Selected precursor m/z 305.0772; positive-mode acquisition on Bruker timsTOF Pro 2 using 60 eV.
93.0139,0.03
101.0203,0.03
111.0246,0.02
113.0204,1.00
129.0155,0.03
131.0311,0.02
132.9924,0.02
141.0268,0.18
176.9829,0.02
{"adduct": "[M+H]+", "formula": "C12H14F2N2O3S", "fragments": "113.0204 C6H3F2+; 93.0139 C6H2F+", "smiles": "CNC(=O)C1CCCN1S(=O)(=O)c1cccc(F)c1F"}
